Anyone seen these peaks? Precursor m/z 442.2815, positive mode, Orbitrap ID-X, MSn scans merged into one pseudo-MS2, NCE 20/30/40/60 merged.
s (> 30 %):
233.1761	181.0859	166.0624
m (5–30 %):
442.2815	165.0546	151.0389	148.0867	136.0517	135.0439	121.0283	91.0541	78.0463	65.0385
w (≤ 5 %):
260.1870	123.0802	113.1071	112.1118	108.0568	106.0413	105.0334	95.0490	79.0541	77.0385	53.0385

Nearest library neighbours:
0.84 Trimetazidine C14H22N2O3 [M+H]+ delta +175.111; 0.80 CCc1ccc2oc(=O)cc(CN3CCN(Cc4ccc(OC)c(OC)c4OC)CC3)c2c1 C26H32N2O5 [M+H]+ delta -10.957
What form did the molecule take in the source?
[M+H]+
What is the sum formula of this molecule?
C24H35N5O3
Fragmentation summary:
233.1761 C13H21N4+; 181.0859 C10H13O3+; 166.0624 C9H10O3+; 151.0389 C8H7O3+; 148.0867 C8H10N3+; 136.0517 C8H8O2+; 91.0541 C7H7+; 65.0385 C5H5+
Any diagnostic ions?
91.0541 = benzyl/tropylium
Tentative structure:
c12nc(N3CCN(CCC)CC3)ncc1CN(Cc1ccc(OC)c(OC)c1OC)CC2
Give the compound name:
1-PROPYL-4-{6-[(2,3,4-TRIMETHOXYPHENYL)METHYL]-5H,6H,7H,8H-PYRIDO[4,3-D]PYRIMIDIN-2-YL}PIPERAZINE
